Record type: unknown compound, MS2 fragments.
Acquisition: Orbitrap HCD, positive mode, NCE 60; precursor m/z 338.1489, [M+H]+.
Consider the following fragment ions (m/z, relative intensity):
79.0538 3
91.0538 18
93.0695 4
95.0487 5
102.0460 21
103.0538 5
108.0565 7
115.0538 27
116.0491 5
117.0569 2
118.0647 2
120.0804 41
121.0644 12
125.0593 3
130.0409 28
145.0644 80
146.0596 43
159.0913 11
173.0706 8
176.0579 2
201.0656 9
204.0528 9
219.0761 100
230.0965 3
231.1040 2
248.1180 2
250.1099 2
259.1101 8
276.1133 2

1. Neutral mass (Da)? 337.1426
2. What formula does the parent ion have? C19H20N3O3+
3. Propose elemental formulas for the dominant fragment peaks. 201.0656 C11H9N2O2+, 173.0706 C10H9N2O+, 159.0913 C10H11N2+, 146.0596 C9H8NO+, 121.0644 C8H9O+, 120.0804 C8H10N+, 102.0460 C8H6+, 91.0538 C7H7+
4. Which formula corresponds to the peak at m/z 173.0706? C10H9N2O+
5. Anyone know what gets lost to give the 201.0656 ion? C8H11NO
6. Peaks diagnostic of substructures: 91.0538 = benzyl/tropylium
7. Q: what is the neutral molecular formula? C19H19N3O3
8. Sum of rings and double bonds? 12
9. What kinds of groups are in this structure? amide; alcohol; methoxy; benzene ring; pyrazole
10. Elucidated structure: COc1cccc(-c2cc(C(=O)Nc3cc(CO)ccc3C)[nH]n2)c1
